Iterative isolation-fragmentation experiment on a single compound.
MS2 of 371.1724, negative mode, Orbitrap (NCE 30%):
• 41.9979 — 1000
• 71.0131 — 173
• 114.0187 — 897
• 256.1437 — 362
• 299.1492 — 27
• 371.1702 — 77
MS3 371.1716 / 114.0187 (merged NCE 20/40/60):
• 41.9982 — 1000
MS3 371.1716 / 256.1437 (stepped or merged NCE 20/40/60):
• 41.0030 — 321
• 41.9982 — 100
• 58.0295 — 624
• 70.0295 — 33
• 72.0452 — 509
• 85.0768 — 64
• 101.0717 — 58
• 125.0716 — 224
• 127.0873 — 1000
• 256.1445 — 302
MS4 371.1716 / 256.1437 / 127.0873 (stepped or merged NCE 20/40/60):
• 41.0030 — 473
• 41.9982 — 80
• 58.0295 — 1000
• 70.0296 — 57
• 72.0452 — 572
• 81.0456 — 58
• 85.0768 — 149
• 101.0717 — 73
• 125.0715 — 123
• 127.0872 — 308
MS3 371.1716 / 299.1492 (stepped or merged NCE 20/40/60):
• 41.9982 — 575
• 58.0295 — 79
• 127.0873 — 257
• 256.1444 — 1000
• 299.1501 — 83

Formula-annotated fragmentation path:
C19H23N4O4-, minus C4H5NO3 gives C15H18N3O-, minus C9H7N gives C6H11N2O-
C19H23N4O4-, minus C3H4O2 gives C16H19N4O2-
1. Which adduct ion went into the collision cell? [M-H]-
2. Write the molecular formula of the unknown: C19H24N4O4
3. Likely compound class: Indoles and derivatives / Tryptamines and derivatives
4. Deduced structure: O=C(O)CCNC(=O)N1CCN(C(=O)CCc2c[nH]c3ccccc23)CC1
